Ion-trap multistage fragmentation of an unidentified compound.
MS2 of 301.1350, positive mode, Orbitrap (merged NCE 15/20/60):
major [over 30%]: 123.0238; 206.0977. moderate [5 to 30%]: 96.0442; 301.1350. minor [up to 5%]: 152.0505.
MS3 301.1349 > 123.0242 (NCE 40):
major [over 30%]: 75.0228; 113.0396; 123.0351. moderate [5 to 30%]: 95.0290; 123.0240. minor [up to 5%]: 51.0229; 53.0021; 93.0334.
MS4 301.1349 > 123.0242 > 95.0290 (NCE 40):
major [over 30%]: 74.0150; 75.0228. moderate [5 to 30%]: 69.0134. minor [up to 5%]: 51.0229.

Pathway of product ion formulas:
C17H18FN2O2+ -(C10H14N2O)-> C7H4FO+ -(CO)-> C6H4F+
Q: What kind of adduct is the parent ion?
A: [M+H]+
Q: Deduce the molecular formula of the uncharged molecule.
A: C17H17FN2O2
Q: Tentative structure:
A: C1(Oc2ccccn2)CCN(C(=O)c2ccccc2F)CC1
